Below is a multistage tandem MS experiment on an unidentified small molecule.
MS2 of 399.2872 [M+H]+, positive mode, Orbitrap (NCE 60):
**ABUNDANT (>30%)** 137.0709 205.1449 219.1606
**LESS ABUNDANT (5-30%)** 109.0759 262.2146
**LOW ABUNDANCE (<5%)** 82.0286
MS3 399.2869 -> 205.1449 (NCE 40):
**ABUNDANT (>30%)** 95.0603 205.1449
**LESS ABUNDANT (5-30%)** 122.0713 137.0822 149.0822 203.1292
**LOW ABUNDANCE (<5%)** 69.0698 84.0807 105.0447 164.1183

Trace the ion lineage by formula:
C22H35N6O+ -(C11H18N2O)-> C11H17N4+
FORMULA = C22H34N6O
SMILES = CCc1nn(C)cc1C(=O)N(Cc1cc(C)nc(N2CCCCC2)n1)CC(C)C
